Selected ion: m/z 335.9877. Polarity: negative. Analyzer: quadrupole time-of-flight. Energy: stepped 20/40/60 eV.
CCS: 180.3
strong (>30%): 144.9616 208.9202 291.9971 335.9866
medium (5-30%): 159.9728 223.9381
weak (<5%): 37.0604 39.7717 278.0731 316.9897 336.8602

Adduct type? [M-H]-
Provide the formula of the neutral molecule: C12H13Cl2NO4S
Identify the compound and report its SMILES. O=C(O)C1CCN(S(=O)(=O)c2ccc(Cl)c(Cl)c2)CC1
Molecule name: 1-(3,4-dichlorobenzenesulfonyl)piperidine-4-carboxylic acid
